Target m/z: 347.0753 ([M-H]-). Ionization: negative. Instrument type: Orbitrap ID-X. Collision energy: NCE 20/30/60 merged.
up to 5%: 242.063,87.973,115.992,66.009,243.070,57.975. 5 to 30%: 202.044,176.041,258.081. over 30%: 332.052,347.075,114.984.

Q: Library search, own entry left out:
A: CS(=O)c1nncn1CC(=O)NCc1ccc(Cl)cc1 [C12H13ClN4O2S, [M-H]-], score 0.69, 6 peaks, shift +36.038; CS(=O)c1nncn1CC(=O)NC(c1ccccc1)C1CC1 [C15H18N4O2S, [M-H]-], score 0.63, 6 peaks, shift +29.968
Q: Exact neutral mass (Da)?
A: 348.0827
Q: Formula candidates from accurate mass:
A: C14H16N6OS2 (-0.4 ppm), C13H24Cl2FO3P (+0.5 ppm), C12H17ClN4O6 (-3.1 ppm), C12H23Cl2FN2O2S (-4.5 ppm); 57 CHNOPSFCl formulas within 5 ppm
Q: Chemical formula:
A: C14H16N6OS2
Q: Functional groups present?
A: thiophene, pyrimidine
Q: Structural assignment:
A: C[S+]([O-])c1nncn1Cc1nc(N)c2c3c(sc2n1)CCCC3
